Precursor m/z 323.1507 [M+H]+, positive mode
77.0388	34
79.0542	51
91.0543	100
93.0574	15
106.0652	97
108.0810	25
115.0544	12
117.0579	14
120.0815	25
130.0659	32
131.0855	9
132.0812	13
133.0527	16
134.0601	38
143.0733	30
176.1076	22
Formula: C18H18N4O2
Fragments: 106.0652 C7H8N+, 91.0543 C7H7+, 79.0542 C6H7+
Smiles: N#Cc1cccnc1NCc1cccc(NC(=O)C2CCCO2)c1
Instrument: Bruker timsTOF Pro 2
Collision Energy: 60 eV
Ccs: 178.8
